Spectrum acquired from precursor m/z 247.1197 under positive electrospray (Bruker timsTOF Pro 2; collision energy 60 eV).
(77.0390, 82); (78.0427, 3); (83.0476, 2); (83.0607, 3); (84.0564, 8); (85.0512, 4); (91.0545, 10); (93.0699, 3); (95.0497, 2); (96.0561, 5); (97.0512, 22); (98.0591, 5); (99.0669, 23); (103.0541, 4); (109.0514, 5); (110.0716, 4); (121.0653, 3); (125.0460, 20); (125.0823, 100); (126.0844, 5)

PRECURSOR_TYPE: [M+H]+
What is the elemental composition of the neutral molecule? C12H14N4O2
Are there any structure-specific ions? 77.0390 = phenyl
Anyone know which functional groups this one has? amide, benzene ring
Elucidated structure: CC(Oc1ccccc1)C(=O)Nc1nncn1C
Exam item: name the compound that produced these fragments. N-(4-methyl-4H-1,2,4-triazol-3-yl)-2-phenoxypropanamide
